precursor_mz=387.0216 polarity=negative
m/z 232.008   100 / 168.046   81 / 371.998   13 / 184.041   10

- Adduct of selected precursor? [M-H]-
- MolecularFormula: C18H13ClN2O4S
- Compound: N-(3-chloro-4-methoxyphenyl)-3-oxo-2-azatricyclo[6.3.1.0,4,12]dodeca-1(11),4(12),5,7,9-pentaene-9-sulfonamide
- Annotated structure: c1c(NS(=O)(=O)c2ccc3c4c(cccc24)C(=O)N3)ccc(OC)c1Cl
- Which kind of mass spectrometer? Bruker timsTOF Pro 2
- CE: 40 eV
- Collision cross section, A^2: 186.2
